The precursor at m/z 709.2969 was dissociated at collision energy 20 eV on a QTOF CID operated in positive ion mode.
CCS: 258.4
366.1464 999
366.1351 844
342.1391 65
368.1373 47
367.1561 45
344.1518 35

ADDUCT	[2M+Na]+
FORMULA	C18H21N3O4
